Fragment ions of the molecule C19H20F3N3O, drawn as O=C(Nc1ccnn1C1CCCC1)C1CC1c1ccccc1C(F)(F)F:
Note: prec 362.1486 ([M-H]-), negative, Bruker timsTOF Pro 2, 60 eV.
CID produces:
{"mz": [68.997, 82.042, 108.020, 125.040, 143.030, 145.026, 145.045, 171.025, 183.042, 211.037],
 "intensity": [2, 100, 17, 92, 6, 5, 5, 7, 3, 8],
 "label": ["CF3-", "", "C4H2N3O-", "C10H5-", "C10H4F-", "C7H4F3-", "C10H6F-", "C11H4FO-", "C10H6F3-", "C11H6F3O-"]}
CCS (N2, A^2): 189.6
